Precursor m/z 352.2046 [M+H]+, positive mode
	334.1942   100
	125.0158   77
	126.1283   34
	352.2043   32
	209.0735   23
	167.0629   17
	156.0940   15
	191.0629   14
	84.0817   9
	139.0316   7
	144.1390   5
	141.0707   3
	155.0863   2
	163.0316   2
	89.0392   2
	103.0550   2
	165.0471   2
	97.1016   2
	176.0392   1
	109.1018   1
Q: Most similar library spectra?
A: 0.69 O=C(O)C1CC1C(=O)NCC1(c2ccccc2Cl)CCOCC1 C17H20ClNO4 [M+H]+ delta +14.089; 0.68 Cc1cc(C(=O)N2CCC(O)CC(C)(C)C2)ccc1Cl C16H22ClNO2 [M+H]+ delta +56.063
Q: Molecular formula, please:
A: C20H30ClNO2
Q: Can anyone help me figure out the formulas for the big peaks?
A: 334.1942 C20H29ClNO+, 126.1283 C8H16N+, 125.0158 C7H6Cl+
Q: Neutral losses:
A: H2O (water) to 334.1942
Q: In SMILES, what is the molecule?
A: CCCC1(O)CCN(C(=O)CC(C)(C)Cc2ccc(Cl)cc2)CC1
Q: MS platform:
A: Bruker timsTOF Pro 2
Q: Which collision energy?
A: 20/40/60 eV combined
Q: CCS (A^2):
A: 187.5
